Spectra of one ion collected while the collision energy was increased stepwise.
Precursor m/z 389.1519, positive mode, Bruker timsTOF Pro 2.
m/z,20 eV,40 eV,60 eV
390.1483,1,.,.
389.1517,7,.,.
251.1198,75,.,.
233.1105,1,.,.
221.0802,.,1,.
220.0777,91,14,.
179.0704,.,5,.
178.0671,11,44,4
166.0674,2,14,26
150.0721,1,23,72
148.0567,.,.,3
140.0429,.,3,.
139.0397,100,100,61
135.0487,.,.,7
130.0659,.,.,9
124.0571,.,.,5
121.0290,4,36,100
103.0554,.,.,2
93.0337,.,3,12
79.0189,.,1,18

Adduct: [M+H]+
Fragments: 251.1198 C13H16FN2O2+, 220.0777 C12H11FNO2+, 178.0671 C10H9FNO+, 166.0674 C9H9FNO+, 150.0721 C9H9FN+, 121.0290 C7H5O2+, 93.0337 C6H5O+
Formula: C20H21FN2O5
Smiles: C(CC(=O)N(C)Cc1cc(C(=O)O)c(C)o1)N1C(=O)CCc2cc(F)ccc21
